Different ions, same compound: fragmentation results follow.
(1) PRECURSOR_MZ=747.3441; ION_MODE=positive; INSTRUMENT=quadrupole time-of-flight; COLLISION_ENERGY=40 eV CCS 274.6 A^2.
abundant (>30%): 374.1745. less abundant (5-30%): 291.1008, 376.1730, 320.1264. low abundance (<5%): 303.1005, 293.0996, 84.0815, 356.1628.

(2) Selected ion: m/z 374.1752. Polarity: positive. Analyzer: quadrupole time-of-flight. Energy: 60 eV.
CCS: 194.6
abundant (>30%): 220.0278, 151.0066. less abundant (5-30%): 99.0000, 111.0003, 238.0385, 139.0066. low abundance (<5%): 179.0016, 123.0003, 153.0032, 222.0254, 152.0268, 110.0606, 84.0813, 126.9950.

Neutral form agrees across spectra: 373.1684 from 747.3441 as [2M+H]+, 373.1679 from 374.1752 as [M+H]+.
FORMULA: C19H24ClN5O
FRAGMENTS: from the [M+H]+ precursor, 220.0278 C10H7ClN3O+; 111.0003 C6H4Cl+
SMILES: Cc1nc(C(=O)N2CCC(NCC3CC3)CC2)nn1-c1ccc(Cl)cc1
